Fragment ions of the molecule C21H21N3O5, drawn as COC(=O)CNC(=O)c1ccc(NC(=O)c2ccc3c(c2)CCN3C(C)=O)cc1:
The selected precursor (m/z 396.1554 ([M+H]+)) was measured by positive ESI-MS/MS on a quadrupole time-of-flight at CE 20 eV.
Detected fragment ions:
strong, > 30 %: 189.075	307.107	308.117
weak, ≤ 5 %: 48.007
